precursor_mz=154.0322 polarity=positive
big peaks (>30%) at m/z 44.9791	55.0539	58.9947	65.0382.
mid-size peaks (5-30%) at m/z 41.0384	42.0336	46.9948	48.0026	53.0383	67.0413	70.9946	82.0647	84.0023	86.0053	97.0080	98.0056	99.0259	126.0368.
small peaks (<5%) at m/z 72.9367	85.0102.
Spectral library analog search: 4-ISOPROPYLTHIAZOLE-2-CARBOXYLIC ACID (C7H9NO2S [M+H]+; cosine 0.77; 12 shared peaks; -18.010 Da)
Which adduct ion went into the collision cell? [M+H-H2O]+
Candidate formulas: C7H9NO2S (+0.5 ppm), C5H3F2N5 (-1.0 ppm)
Which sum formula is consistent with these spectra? C7H9NO2S
Deduce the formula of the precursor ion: C7H8NOS+
Fragment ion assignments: 126.0368 C6H8NS+; 86.0053 C3H4NS+; 41.0384 C3H5+
Detected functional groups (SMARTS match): carboxylic acid; thiazole
Name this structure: 5-Isopropylthiazole-4-carboxylic acid
Structural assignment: CC(C)c1scnc1C(=O)O
MS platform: Orbitrap ID-X
Collision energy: NCE 60
